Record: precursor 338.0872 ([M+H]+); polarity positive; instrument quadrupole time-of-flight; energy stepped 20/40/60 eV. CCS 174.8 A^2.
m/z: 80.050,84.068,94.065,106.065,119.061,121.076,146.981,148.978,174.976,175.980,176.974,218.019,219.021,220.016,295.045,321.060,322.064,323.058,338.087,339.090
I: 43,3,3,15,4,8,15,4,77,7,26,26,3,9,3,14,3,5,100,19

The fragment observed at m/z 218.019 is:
C9H7ClF2NO+
Which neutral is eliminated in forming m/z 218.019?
C7H8N2
What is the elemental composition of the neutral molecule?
C16H14ClF2N3O
Degree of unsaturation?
10
Which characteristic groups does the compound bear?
amide, secondary amine, benzene ring, pyridine, piperazine, aryl fluoride, aryl chloride
Report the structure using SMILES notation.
O=C(c1cc(F)c(Cl)cc1F)N1CCNC(c2cccnc2)C1
